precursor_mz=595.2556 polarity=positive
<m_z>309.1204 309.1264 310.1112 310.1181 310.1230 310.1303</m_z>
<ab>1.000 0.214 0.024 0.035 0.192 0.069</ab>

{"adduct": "[2M+Na]+", "neutral_mass": "286.1317", "formula": "C16H18N2O3", "precursor_ion": "C32H36N4NaO6+", "rdbe": "9", "instrument": "Bruker timsTOF Pro 2", "collision_energy": "20 eV", "ccs": "230.7"}
